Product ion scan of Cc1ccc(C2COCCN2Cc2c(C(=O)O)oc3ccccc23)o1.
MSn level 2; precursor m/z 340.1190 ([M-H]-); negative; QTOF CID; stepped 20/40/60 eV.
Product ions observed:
Intense (> 30 %) | 147.0449; 266.1181; 296.1286
Moderate (5–30 %) | 119.0509; 208.0748; 268.0984
Faint (≤ 5 %) | 340.1176; 264.1031
Collision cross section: 194.8
